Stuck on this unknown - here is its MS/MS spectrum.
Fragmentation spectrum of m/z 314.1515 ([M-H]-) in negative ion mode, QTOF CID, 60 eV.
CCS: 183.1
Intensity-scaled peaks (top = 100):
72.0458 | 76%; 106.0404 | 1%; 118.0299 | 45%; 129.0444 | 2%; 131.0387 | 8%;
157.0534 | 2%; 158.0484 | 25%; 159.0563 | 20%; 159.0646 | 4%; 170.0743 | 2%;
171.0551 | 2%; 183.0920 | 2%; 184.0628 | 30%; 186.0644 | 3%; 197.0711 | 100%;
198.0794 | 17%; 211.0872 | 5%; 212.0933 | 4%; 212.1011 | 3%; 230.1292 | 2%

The [M-H]- assignment implies a neutral mass of 314.1515 + 1.0073 = 315.1588 Da.
Exam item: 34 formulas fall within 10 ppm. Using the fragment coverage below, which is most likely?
C17H21N3O3 +1.5 ppm, 99%
C15H26NO4P -3.7 ppm, 97%
C13H25F3NO2P +4.0 ppm, 86%
C11H22N7O2P +4.8 ppm, 90%
C10H18FN9O2 +6.4 ppm, 91%
Assigned: C17H21N3O3; ppm error +1.5; rings + double bonds 9.
Breaking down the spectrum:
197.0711 C12H9N2O-, loss of C5H11NO2
184.0628 C11H8N2O-, loss of C6H12NO2
159.0563 C9H7N2O-, loss of C8H13NO2
158.0484 C9H6N2O-, loss of C8H14NO2
72.0458 C3H6NO-, loss of C14H14N2O2
Identified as CCCC(NC(=O)CC)c1nc(-c2ccc3c(c2)OCO3)c[nH]1 (molecular formula C17H21N3O3).
